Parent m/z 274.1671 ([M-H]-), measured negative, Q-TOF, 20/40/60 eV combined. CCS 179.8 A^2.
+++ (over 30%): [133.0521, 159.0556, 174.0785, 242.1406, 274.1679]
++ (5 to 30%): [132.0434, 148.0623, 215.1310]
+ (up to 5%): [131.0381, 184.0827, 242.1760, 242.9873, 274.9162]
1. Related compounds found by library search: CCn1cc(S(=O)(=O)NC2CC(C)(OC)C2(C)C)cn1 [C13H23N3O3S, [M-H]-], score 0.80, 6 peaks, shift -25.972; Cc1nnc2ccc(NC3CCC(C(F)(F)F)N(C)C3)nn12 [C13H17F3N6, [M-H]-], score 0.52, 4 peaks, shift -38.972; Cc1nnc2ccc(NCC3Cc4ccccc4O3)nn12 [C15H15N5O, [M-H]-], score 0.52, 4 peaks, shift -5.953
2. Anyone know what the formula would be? C14H21N5O
3. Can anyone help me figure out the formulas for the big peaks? 242.1406 C13H16N5-; 174.0785 C8H8N5-; 133.0521 C6H5N4-
4. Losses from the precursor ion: CH4O (methanol) to 242.1406
5. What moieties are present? methoxy
6. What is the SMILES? COC1(C)CC(Nc2ccc3nnc(C)n3n2)C1(C)C
